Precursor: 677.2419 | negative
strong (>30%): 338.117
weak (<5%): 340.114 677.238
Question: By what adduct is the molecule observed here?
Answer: [2M-H]-
Question: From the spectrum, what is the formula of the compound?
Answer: C17H22ClNO4
Question: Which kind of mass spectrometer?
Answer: Bruker timsTOF Pro 2
Question: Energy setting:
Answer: 20 eV
Question: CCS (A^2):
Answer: 252.2
